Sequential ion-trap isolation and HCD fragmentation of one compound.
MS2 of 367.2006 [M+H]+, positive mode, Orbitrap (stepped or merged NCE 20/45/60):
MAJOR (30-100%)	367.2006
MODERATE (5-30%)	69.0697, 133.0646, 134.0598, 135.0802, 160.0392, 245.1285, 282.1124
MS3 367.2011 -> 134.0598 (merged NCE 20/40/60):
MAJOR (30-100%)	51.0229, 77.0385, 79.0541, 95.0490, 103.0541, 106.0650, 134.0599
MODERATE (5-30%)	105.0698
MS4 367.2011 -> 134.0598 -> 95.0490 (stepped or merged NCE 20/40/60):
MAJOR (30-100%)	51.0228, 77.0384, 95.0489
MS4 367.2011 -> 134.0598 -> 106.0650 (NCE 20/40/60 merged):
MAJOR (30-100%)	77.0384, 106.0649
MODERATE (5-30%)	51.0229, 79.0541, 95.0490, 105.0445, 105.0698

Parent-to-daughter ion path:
C22H27N2O3+ -(C14H19NO2)-> C8H8NO+ -(C2HN)-> C6H7O+
C22H27N2O3+ -(C14H19NO2)-> C8H8NO+ -(CO)-> C7H8N+
Formula: C22H26N2O3
Smiles: CCc1cccc(OCC(=O)Nc2cccc(C(=O)N3CCCCC3)c2)c1
